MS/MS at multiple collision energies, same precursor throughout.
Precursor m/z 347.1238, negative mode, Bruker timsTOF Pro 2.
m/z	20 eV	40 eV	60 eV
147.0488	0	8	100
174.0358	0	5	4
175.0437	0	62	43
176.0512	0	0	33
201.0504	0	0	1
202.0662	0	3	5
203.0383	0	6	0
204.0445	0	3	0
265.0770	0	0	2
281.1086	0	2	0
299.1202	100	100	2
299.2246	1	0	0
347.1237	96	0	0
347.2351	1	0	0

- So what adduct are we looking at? [M-H]-
- Predicted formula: C18H21FN2O2S
- Compound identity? 6-fluoro-N,8-dimethyl-N-[2-(methylsulfanyl)cyclopentyl]-4-oxo-1,4-dihydroquinoline-3-carboxamide
- Structure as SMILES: CSC1CCCC1N(C)C(=O)c1c[nH]c2c(C)cc(F)cc2c1=O
